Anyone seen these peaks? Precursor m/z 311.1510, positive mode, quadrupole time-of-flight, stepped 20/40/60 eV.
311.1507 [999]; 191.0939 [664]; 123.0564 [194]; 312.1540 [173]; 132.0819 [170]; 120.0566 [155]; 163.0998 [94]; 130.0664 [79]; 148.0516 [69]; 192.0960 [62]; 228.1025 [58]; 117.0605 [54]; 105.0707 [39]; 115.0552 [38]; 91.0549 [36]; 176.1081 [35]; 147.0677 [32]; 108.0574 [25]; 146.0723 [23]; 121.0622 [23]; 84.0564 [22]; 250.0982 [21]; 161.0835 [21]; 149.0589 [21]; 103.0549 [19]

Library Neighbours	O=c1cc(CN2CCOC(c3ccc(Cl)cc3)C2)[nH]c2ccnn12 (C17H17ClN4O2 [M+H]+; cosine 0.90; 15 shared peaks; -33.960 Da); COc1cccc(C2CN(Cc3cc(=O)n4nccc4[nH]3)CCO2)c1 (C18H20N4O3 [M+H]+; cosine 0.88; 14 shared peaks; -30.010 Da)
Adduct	[M+H]+
Candidate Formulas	C17H18N4O2 (+2.4 ppm), C9H19F5N4O2 (+2.9 ppm), C16H22O6 (+6.7 ppm), C10H15FN10O (+7.4 ppm), C14H24F2O3S (+7.4 ppm); 31 CHNOPSFCl formulas within 10 ppm
Formula	C17H18N4O2
Fragments	191.0939 C9H11N4O+, 163.0998 C8H11N4+, 148.0516 C7H6N3O+, 132.0819 C9H10N+, 130.0664 C9H8N+, 120.0566 C6H6N3+, 115.0552 C9H7+, 105.0707 C8H9+
Diagnostic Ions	91.0549 = benzyl/tropylium
Smiles	O=c1cc(CN2CCOC(c3ccccc3)C2)[nH]c2ccnn12
